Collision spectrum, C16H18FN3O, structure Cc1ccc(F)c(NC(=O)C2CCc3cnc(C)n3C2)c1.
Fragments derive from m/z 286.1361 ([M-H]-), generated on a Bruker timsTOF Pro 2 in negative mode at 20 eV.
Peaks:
m/z 107.0504 intensité 4, m/z 107.0619 intensité 7 <C6H7N2->, m/z 124.0566 intensité 9 <C7H7FN->, m/z 145.0780 intensité 4, m/z 149.0721 intensité 19 <C8H9N2O->, m/z 159.0801 intensité 10 <C11H11O->, m/z 266.1306 intensité 98 <C16H16N3O->, m/z 286.1367 intensité 100 <C16H17FN3O->
